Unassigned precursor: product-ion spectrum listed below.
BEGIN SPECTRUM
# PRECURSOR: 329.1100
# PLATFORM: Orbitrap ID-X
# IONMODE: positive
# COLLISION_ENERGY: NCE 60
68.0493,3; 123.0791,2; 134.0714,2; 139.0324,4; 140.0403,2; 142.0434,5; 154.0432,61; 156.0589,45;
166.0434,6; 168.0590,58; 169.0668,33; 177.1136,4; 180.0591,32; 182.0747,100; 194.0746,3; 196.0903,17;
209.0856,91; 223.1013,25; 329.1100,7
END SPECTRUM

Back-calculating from [M+H]+, 329.1100 - 1.0073 yields a neutral mass of 328.1027 Da.
We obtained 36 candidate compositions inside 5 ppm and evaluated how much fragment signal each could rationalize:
C13H20N4O2S2 -0.1 ppm, 100%
C10H16ClF3N6O +0.3 ppm, 99%
C9H16F3N6O2P +0.8 ppm, 100%
C11H14F2N8S -0.9 ppm, 100%
C8H15F3N8OS -4.4 ppm, 100%
NOTE: C13H20N4O2S2 and C11H14F2N8S tie on coverage -> reporting C13H20N4O2S2 (-0.1 ppm, RDBE 6)
Formulas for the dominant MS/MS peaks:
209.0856 C9H13N4S+, loss of C4H8O2S
182.0747 C8H12N3S+, loss of C5H9NO2S
180.0591 C8H10N3S+, loss of C5H11NO2S
169.0668 C7H11N3S+, loss of C6H10NO2S
168.0590 C7H10N3S+, loss of C6H11NO2S
156.0589 C6H10N3S+, loss of C7H11NO2S
154.0432 C6H8N3S+, loss of C7H13NO2S
Portions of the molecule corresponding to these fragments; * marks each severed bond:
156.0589 *N(*)c1cc(C)nc(SC)n1
154.0432 *N(*)c1cc(C)nc(SC)n1
In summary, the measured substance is S(=O)(=O)(C1CC1)N1CCN(c2cc(C)nc(SC)n2)CC1, of composition C13H20N4O2S2.
